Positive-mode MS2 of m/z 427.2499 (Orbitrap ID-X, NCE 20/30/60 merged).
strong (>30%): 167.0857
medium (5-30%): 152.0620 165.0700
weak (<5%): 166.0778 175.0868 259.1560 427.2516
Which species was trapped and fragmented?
[M+H]+
Mass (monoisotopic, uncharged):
426.2420
Best-fit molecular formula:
C27H30N4O
What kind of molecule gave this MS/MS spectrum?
Diphenylmethanes
Propose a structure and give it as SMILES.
O=c1[nH]c2ccccc2n1CCCN1CCN(C(c2ccccc2)c2ccccc2)CC1
Compound:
oxatomide
